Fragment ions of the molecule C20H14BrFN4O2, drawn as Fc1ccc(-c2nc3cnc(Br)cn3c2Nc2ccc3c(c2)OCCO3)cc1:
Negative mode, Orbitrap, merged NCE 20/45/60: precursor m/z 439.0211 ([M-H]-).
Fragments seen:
78.9182 100 [Br-], 275.0729 9, 303.0677 27, 331.0625 9 [C18H8FN4O2-], 382.9940 7, 409.0098 3 [C19H11BrFN4O-], 410.9891 21 [C18H9BrFN4O2-], 439.0212 46 [C20H13BrFN4O2-]
